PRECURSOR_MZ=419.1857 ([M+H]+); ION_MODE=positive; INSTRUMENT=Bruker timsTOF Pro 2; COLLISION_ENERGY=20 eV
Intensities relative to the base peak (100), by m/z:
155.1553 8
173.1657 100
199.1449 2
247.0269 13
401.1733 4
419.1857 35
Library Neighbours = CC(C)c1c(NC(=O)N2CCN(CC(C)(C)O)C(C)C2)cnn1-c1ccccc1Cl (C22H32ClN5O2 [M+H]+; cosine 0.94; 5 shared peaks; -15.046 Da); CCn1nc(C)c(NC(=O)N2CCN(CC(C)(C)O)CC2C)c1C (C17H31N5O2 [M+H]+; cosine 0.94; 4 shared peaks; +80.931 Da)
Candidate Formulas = C21H27ClN4O3 (+3.0 ppm), C19H31FN2O3S2 (+5.8 ppm), C24H25F3O3 (+6.8 ppm), C12H28F2N8O2S2 (+9.5 ppm), C16H23N10O2P (+9.8 ppm); 155 CHNOPSFCl formulas within 10 ppm
Formula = C21H27ClN4O3
Fragments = 247.0269 C12H8ClN2O2+, 173.1657 C9H21N2O+, 155.1553 C9H19N2+
Smiles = CC1CN(C(=O)Nc2ccnc(Oc3ccccc3Cl)c2)CCN1CC(C)(C)O
Name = N-[2-(2-chlorophenoxy)pyridin-4-yl]-4-(2-hydroxy-2-methylpropyl)-3-methylpiperazine-1-carboxamide
